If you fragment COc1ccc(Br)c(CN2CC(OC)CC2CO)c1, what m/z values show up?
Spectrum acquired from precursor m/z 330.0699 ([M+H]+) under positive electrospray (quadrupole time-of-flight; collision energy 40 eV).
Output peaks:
≤ 5 %: 89.0386 90.0466 105.0339 | 5–30 %: 91.0544 92.0619 120.0572 168.9655 | > 30 %: 198.9758
CCS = 162.6
